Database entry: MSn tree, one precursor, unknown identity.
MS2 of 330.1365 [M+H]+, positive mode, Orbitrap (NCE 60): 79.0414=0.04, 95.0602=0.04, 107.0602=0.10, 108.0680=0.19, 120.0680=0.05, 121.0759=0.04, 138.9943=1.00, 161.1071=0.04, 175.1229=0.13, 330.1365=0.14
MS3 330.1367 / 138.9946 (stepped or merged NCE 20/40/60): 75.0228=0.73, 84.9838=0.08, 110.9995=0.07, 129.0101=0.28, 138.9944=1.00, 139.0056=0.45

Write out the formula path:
C18H21ClN3O+, minus C11H17N3 gives C7H4ClO+
- Molecular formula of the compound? C18H20ClN3O
- SMILES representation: O=C(NCC1CCN(c2ccncc2)CC1)c1ccccc1Cl
